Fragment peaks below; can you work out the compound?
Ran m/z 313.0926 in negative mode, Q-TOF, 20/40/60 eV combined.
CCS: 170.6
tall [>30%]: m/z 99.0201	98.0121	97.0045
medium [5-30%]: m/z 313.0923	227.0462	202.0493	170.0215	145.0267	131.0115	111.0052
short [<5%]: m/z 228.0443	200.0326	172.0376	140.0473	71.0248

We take [M-H]-, so the intact neutral weighs 313.0926 + 1.0073 = 314.0999 Da.
Accurate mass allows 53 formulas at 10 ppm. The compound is C13H13F3N4O2 (+2.6 ppm, 8 rings plus double bonds).
Can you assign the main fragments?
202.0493 C9H7F3NO-, loss of C4H5N3O
200.0326 C9H5F3NO-, loss of C4H7N3O
172.0376 C8H5F3N-, loss of C5H7N3O2
170.0215 C8H3F3N-, loss of C5H9N3O2
145.0267 C7H4F3-, loss of C6H8N4O2
131.0115 C6H2F3-, loss of C7H10N4O2
111.0052 C6HF2-, loss of C7H11FN4O2
What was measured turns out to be Cc1noc(CNC(=O)N(C)Cc2cc(F)c(F)c(F)c2)n1, i.e. C13H13F3N4O2.
